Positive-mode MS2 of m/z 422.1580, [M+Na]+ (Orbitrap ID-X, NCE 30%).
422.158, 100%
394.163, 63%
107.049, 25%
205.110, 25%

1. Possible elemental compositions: C15H31ClN3O5P (-0.5 ppm), C10H23ClF5N9 (+0.7 ppm), C13H27FN5O6P (+1.2 ppm), C22H25NO6 (+1.5 ppm), C15H28ClF2N5OS (+4.2 ppm); 47 CHNOPSFCl formulas within 5 ppm
2. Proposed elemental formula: C22H25NO6
3. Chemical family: Hydrocarbon derivatives > Tropones
4. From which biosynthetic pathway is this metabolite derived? Alkaloids; Tyrosine alkaloids; Phenethylisoquinoline alkaloids
5. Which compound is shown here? colchicine
6. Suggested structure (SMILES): COc1cc2c(c(OC)c1OC)-c1ccc(OC)c(=O)cc1C(NC(C)=O)CC2
7. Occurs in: Colchicum autumnale, Colchicum speciosum, Colchicum ritchii, Colchicum bulbocodium and 32 more
